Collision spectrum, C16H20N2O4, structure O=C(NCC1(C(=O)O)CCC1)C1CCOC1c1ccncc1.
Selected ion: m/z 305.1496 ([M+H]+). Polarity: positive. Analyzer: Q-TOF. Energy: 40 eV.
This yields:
80.0500 85 C5H6N+
120.0811 107 C8H10N+
148.0403 738 C8H6NO2+
148.0765 999 C9H10NO+
150.0922 225 C9H12NO+
176.0713 173 C10H10NO2+
277.1194 178 C14H17N2O4+
Ion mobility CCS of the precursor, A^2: 175.4
